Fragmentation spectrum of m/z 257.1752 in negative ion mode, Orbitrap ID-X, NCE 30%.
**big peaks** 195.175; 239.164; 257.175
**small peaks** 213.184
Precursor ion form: [M-H]-
How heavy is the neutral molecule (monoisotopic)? 258.1831
Which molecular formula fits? C14H26O4
What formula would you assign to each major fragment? 239.164 C14H23O3-; 195.175 C13H23O-
Best-matching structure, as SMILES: O=C(O)CCCCCCCCCCCCC(=O)O
State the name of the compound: Tetradecanedioic acid
Organism(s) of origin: Pinus radiata, Arabidopsis thaliana
